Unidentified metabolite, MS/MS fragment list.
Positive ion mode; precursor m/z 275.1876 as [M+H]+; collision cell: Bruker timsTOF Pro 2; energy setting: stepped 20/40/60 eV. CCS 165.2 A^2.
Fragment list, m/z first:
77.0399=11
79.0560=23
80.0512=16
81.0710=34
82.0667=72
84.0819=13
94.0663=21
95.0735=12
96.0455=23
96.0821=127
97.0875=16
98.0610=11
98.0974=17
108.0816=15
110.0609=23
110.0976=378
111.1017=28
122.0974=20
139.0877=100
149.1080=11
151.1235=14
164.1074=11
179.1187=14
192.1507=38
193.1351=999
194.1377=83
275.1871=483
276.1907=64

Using [M+H]+, the arithmetic 275.1876 - 1.0073 gives 274.1803 Da for M.
Against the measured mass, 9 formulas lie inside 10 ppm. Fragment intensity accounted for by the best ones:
C12H23FN4O2 -0.7 ppm, 29%
C13H27N2O2P -2.5 ppm, 29%
C15H22N4O +3.5 ppm, 75%
C12H26N4OS -8.8 ppm, 27%
Final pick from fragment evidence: C15H22N4O, at +3.5 ppm, RDBE 7.
Annotated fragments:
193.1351 C11H17N2O+, loss of C4H6N2
192.1507 C11H18N3+, loss of C4H5NO
139.0877 C7H11N2O+, loss of C8H12N2
110.0976 C7H12N+, loss of C8H11N3O
96.0821 C6H10N+, loss of C9H13N3O
82.0667 C5H8N+, loss of C10H15N3O
81.0710 C6H9+, loss of C9H14N4O
Proposed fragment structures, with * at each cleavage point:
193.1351 *CC1CCCCN1Cc1cc(C)on1
192.1507 *CN1CCCCC1Cn1cc(C)cn1
139.0877 *CCN(*)Cc1cc(C)on1
110.0976 *CC1CCCCN1C*
Answer: C15H22N4O, N1(Cc2cc(C)on2)CCCCC1Cn1cc(C)cn1
Note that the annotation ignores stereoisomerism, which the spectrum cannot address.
